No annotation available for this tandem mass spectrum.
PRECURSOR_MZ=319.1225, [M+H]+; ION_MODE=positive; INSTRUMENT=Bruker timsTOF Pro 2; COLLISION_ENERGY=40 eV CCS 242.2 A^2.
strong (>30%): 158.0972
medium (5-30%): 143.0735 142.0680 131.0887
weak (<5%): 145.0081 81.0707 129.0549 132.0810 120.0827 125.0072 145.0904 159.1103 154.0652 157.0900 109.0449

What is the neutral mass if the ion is [M+H]+? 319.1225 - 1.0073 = 318.1152 Da.
Within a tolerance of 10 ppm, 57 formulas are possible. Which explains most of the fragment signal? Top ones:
C15H18N4O2S +0.6 ppm, 99%
C10H13F3N8O -3.8 ppm, 95%
C13H23N2O3PS -4.6 ppm, 98%
C7H17ClF2N8O2 +6.7 ppm, 98%
Equal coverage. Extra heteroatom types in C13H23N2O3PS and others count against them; C15H18N4O2S stands (+0.6 ppm, RDBE 9).
Identify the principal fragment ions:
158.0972 C11H12N+, loss of C4H7N3O2S
145.0081 C4H5N2O2S+, loss of C11H14N2
143.0735 C10H9N+, loss of C5H10N3O2S
Output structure Cc1cccc2[nH]cc(CCNS(=O)(=O)c3cnn(C)c3)c12, formula C15H18N4O2S.
